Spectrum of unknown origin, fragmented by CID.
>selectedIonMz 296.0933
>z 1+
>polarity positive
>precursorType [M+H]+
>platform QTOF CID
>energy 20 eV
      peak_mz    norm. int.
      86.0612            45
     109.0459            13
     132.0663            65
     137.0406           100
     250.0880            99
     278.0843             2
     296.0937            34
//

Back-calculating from [M+H]+, 296.0933 - 1.0073 yields a neutral mass of 295.0860 Da.
Mass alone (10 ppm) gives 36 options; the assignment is C14H14FNO5, error +1.4 ppm, RDBE 8.
Candidate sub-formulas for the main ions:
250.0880 C13H13FNO3+, loss of formic acid (or H2O + CO) (CH2O2)
137.0406 C8H6FO+, loss of C6H9NO4
132.0663 C5H10NO3+, loss of C9H5FO2
109.0459 C7H6F+, loss of C7H9NO5; fluorobenzyl
86.0612 C4H8NO+, loss of C10H7FO4
Substructure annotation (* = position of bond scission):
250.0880 *C1COCCN1C(=O)C1Cc2cc(F)ccc2O1
137.0406 *C1Cc2cc(F)ccc2O1
132.0663 *N1CCOCC1C(=O)O
109.0459 *Cc1cc(F)ccc1*
The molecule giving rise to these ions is OC(=O)C1COCCN1C(=O)C1Cc2cc(F)ccc2O1 (C14H14FNO5).
